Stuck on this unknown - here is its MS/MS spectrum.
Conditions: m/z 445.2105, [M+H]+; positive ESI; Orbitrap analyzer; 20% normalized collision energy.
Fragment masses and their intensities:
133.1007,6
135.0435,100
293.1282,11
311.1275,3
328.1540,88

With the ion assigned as [M+H]+, the free molecule has mass 445.2105 - 1.0073 = 444.2032.
79 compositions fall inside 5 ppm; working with C27H28N2O4 (-3.8 ppm; RDBE 15).
Candidate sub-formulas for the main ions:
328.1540 C19H22NO4+, loss of C8H7N
293.1282 C18H17N2O2+, loss of C9H12O2
135.0435 C8H7O2+, loss of C19H22N2O2; methylenedioxybenzyl or methoxybenzoyl
133.1007 C10H13+, loss of C17H16N2O4
Portions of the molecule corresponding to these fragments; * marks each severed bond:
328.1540 *C(CNC(=O)c1cccc(OC)c1)c1ccc(OCC)c(OC)c1
293.1282 *C(CNC(=O)c1cccc(OC)c1)c1c[nH]c2ccccc12
135.0435 *C(=O)c1cccc(OC)c1
Final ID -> CCOc1ccc(C(CNC(=O)c2cccc(OC)c2)c2c[nH]c3ccccc23)cc1OC | C27H28N2O4
Be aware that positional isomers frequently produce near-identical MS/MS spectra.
